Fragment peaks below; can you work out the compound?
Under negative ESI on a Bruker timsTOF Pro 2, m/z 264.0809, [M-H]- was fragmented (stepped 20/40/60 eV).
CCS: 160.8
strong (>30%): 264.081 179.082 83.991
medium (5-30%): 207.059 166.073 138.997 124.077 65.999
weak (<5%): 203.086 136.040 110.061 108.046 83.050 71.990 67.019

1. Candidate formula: C12H15N3O2S
2. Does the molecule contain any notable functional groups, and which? amide; thiazole
3. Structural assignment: Cc1noc(C(C)C)c1C(=O)NCc1nccs1
